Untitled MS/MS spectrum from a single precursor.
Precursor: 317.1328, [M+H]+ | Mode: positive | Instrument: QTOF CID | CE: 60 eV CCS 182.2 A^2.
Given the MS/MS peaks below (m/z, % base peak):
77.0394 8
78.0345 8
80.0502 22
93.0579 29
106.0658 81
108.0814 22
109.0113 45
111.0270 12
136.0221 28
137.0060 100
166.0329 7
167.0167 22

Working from [M+H]+: M = 317.1328 - 1.0073 = 316.1255 Da.
Formula: C17H20N2O2S, +3.1 ppm, RDBE 9 (one of 52 candidates at 10 ppm).
Sub-formulas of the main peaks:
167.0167 C8H7O2S+, loss of C9H14N2
137.0060 C7H5OS+, loss of C10H16N2O
136.0221 C7H6NS+, loss of C10H15NO2
111.0270 C6H7S+, loss of C11H14N2O2
109.0113 C6H5S+, loss of C11H16N2O2
108.0814 C7H10N+, loss of C10H11NO2S
106.0658 C7H8N+, loss of C10H13NO2S
93.0579 C6H7N+, loss of C11H14NO2S
80.0502 C5H6N+, loss of C12H15NO2S
Structural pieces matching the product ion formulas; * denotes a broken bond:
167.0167 *C(=O)c1cc2c(s1)CCOC2
137.0060 *c1cc2c(s1)CCOC2
108.0814 *C(C)c1cccnc1
106.0658 *C(C)c1cccnc1
Structure: CCN(C(=O)c1cc2c(s1)CCOC2)C(C)c1cccnc1 (C17H20N2O2S).
